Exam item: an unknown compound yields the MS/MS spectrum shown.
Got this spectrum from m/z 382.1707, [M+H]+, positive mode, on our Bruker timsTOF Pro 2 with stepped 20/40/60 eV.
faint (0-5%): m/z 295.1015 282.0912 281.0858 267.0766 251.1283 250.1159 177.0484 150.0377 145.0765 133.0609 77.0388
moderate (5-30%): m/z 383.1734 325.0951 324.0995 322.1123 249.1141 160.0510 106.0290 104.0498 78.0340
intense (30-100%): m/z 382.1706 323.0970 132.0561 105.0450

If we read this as [M+H]+, the neutral should be 382.1707 - 1.0073 = 381.1634 Da.
The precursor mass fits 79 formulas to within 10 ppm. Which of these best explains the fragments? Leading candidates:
C14H22F3N5O4 +2.7 ppm, 62%
C20H23N5OS +2.9 ppm, 83%
C19H25ClFN3O2 +3.9 ppm, 78%
C18H25FN3O3P +4.4 ppm, 81%
Best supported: C20H23N5OS, mass error +2.9 ppm, RDBE 12.
Subformula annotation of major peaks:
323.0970 C17H15N4OS+, loss of C3H9N
322.1123 C17H16N5S+, loss of C3H8O
295.1015 C16H15N4S+, loss of C4H9NO
281.0858 C15H13N4S+, loss of C5H11NO
251.1283 C15H15N4+, loss of C5H9NOS
249.1141 C15H13N4+, loss of C5H11NOS
78.0340 C5H4N+, loss of C15H20N4OS
Note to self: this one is Cc1ccc(-n2c(SCC(=O)NC(C)C)nnc2-c2cccnc2)c(C)c1, C20H23N5OS.
